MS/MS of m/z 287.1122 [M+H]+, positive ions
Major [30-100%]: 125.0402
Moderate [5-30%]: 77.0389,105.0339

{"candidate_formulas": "C7H19FN6OS2 (+1.2 ppm), C12H13F3N4O (+2.7 ppm), C10H18F3N2O2P (-3.1 ppm), C13H22Cl2F2 (-6.1 ppm), C15H12F2N4 (+6.7 ppm); 35 CHNOPSFCl formulas within 10 ppm", "formula": "C12H13F3N4O", "fragments": "125.0402 C7H6FO+; 105.0339 C7H5O+; 77.0389 C6H5+", "rdbe": "7", "smiles": "FC(F)Oc1ccc(CNc2nc(C)nn2C)cc1F", "instrument": "Bruker timsTOF Pro 2", "collision_energy": "60 eV", "ccs": "159.2"}
